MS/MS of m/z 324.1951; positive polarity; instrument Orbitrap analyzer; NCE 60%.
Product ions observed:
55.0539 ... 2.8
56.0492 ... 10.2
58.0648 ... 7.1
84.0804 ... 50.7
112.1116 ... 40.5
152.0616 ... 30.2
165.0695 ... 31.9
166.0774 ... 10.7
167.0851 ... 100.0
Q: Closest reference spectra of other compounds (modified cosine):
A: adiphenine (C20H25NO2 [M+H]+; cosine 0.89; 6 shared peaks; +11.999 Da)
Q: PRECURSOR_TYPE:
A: [M+H]+
Q: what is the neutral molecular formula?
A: C21H25NO2
Q: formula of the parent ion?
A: C21H26NO2+
Q: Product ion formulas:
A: 167.0851 C13H11+, 112.1116 C7H14N+, 84.0804 C5H10N+
Q: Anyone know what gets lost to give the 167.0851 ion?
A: C8H15NO2
Q: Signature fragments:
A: 84.0804 = tetrahydropyridinium (piperidine type)
Q: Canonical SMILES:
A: CCN1CCCC(OC(=O)C(c2ccccc2)c2ccccc2)C1
Q: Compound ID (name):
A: piperidolate
